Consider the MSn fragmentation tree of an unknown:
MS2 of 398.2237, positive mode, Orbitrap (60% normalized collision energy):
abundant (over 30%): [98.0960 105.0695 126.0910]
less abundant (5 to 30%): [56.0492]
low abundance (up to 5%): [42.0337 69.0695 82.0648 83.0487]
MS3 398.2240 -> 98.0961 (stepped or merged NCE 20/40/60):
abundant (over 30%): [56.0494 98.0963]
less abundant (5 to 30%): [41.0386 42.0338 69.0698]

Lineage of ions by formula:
C23H29FN3O2+ -(C17H17FN2O2)-> C6H12N+
Question: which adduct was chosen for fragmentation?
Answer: [M+H]+
Question: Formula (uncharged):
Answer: C23H28FN3O2
Question: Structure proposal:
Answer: Cc1ccc(CNC(=O)C2(C)CCN(C(=O)Nc3ccc(C)c(F)c3)CC2)cc1
Question: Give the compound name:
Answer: N1-(3-FLUORO-4-METHYLPHENYL)-4-METHYL-N4-[(4-METHYLPHENYL)METHYL]PIPERIDINE-1,4-DICARBOXAMIDE
